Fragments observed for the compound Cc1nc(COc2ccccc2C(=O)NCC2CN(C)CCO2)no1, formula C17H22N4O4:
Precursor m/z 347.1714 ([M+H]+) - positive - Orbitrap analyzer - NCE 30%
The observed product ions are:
43.018 3 C2H3O+
114.091 20 C6H12NO+
121.028 14 C7H5O2+
175.051 14 C9H7N2O2+
217.061 100 C11H9N2O3+
347.172 9 C17H23N4O4+
